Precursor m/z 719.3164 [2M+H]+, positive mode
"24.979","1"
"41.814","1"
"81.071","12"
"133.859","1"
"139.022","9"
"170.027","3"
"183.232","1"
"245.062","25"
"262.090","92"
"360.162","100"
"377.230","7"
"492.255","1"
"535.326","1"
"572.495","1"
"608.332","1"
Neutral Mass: 359.1555
Formula: C20H25NO3S
Precursor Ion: C40H51N2O6S2+
Groups: sulfone, alcohol, secondary amine, benzene ring
Smiles: Cc1ccc(S(=O)(=O)c2ccc(CNC3CC(O)C3(C)C)cc2)cc1
Name: 2,2-dimethyl-3-({[4-(4-methylbenzenesulfonyl)phenyl]methyl}amino)cyclobutan-1-ol
Instrument: Bruker timsTOF Pro 2
Collision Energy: 40 eV
Ccs: 266.6
